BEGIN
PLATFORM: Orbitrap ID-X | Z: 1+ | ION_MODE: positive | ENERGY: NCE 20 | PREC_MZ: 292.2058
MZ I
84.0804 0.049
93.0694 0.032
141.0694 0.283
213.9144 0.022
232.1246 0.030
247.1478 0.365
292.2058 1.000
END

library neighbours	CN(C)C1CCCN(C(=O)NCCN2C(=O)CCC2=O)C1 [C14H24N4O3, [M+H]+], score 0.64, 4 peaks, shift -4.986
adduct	[M+H]+
candidate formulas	C21H25N (-0.6 ppm), C11H23F2N7 (+0.8 ppm), C18H26FNO (-4.5 ppm); 4 CHNOPSFCl formulas within 5 ppm
formula	C21H25N
smiles	c12ccccc1C(C)(C)c1ccccc1C2=CCCN(C)C
name	Melitracen
